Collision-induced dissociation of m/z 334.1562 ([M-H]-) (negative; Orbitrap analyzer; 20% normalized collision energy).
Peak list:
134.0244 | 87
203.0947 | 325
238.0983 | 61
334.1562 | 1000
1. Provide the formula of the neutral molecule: C20H21N3O2
2. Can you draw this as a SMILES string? O=C(Nc1cccc(OCc2cn3ccccc3n2)c1)C1CCCC1
